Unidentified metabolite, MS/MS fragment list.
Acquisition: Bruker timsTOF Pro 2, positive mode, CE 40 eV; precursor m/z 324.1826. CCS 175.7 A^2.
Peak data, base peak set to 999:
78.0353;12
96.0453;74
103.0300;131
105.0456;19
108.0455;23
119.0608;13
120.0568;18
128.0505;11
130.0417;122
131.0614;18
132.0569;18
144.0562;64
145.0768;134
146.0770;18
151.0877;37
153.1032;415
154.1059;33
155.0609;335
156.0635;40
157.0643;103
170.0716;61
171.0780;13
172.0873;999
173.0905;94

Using [M+H]+, the arithmetic 324.1826 - 1.0073 gives 323.1753 Da for M.
Formula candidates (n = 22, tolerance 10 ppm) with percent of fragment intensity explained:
C15H22FN5O2 -1.3 ppm, 84%
C18H21N5O +2.2 ppm, 93%
C16H26N3O2P -2.9 ppm, 79%
C10H25N7O3S +4.2 ppm, 65%
C15H25N5OS -8.2 ppm, 80%
Top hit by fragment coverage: C18H21N5O [+2.2 ppm, RDBE 11]
Peak-by-peak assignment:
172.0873 C10H10N3+, loss of C8H12N2O
155.0609 C10H7N2+, loss of C8H15N3O
153.1032 C8H13N2O+, loss of C10H9N3
145.0768 C9H9N2+, loss of C9H13N3O
130.0417 C7H4N3+, loss of C11H18N2O
103.0300 C6H3N2+, loss of C12H19N3O
96.0453 C5H6NO+, loss of C13H16N4
This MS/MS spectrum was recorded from CN(C)Cc1cc(OC2CCN(c3ncccc3C#N)C2)ccn1, which has the formula C18H21N5O.
